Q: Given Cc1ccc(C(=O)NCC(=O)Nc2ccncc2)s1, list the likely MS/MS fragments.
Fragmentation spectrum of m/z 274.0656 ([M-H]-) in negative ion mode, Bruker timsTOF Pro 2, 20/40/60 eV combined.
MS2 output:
81.9941 3 <C3NO2->, 93.0463 100 <C5H5N2->, 97.0121 9 <C5H5S->, 136.0230 5 <C7H6NS->, 148.0512 3 <C7H6N3O->,
176.0464 51 <C8H6N3O2->, 180.0125 56 <C8H6NO2S->, 274.0662 30 <C13H12N3O2S->
